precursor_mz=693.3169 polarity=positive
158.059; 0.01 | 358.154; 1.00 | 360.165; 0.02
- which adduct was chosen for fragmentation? [2M+Na]+
- Neutral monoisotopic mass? 335.1634
- Top-ranked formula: C20H21N3O2
- Best-matching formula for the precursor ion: C40H42N6NaO4+
- Product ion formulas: 358.154 C20H21N3NaO2+
- Detected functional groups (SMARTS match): amide; methoxy; benzene ring; pyrazole
- Top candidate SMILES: C(=O)(Cc1cnn(-c2ccccc2)c1)NCc1ccccc1COC
- Which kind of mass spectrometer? Bruker timsTOF Pro 2
- Energy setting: 60 eV
- Collision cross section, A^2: 253.8
